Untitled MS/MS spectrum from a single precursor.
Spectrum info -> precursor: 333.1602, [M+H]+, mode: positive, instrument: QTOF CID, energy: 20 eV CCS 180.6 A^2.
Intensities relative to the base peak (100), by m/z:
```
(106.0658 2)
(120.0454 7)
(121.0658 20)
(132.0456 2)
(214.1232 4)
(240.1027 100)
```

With [M+H]+ as the ion type, we get M = 333.1602 - 1.0073 = 332.1529.
Searched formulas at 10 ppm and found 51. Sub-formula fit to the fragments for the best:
C14H20N8S -0.7 ppm, 100%
C21H20N2O2 +1.3 ppm, 100%
C18H21FN2O3 -2.1 ppm, 100%
C11H18F2N8O2 +2.5 ppm, 100%
C16H21ClN6 +3.9 ppm, 100%
The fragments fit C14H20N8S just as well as C21H20N2O2, but the true formula is C21H20N2O2 (+1.3 ppm, RDBE 13).
Annotated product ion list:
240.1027 C15H14NO2+, loss of C6H7N
214.1232 C14H16NO+, loss of C7H5NO
121.0658 C8H9O+, loss of C13H12N2O
120.0454 C7H6NO+, loss of C14H15NO
Matched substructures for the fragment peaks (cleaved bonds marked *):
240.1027 *C(=O)c1ccccc1NCc1cccc(OC)c1
214.1232 *c1ccccc1NCc1cccc(OC)c1
121.0658 *Cc1cccc(OC)c1
120.0454 *C(=O)Nc1ccccc1
Structure: COc1cccc(CNc2ccccc2C(=O)Nc2ccccc2)c1 (C21H20N2O2).
